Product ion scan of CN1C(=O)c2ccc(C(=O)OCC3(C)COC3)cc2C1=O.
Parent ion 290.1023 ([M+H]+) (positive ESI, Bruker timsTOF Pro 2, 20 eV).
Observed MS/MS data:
85.065   11% = C5H9O+; 188.035   100% = C10H6NO3+; 206.046   23% = C10H8NO4+; 290.103   37% = C15H16NO5+
Ion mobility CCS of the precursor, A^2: 167.0
